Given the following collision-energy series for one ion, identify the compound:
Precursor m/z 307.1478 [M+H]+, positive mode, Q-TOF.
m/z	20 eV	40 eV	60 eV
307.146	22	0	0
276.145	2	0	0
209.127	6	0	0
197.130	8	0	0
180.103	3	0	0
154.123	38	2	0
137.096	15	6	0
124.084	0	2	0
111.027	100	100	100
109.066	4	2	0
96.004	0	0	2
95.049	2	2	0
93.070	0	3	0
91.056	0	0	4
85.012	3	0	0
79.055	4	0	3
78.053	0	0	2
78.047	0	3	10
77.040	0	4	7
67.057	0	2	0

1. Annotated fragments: 154.123 C9H16NO+; 137.096 C9H13O+; 111.027 C6H7S+
2. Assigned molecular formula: C16H22N2O2S
3. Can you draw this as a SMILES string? Cc1ccc(CNC(=O)NC2C3CCOC3C23CCC3)s1
